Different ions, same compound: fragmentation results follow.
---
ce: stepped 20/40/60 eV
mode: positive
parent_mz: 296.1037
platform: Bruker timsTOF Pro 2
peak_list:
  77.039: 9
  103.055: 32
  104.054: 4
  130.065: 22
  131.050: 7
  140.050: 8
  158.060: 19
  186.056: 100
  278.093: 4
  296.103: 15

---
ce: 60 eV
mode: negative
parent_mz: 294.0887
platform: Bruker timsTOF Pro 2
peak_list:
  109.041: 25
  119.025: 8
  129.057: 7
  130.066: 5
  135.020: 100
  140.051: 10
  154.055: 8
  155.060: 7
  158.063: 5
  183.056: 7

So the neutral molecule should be 295.0964 from 296.1037 as [M+H]+; 295.0960 from 294.0887 as [M-H]-.
Formula	C16H13N3O3
Fragments	from the [M-H]- precursor, 154.055 C10H6N2-; 140.051 C10H6N-; 135.020 C6H3N2O2-; 119.025 C6H3N2O-; 109.041 C5H5N2O-
Smiles	Cc1nc(-c2ccco2)ccc1C(=O)Nc1ncccc1O
Name	6-(furan-2-yl)-N-(3-hydroxypyridin-2-yl)-2-methylpyridine-3-carboxamide
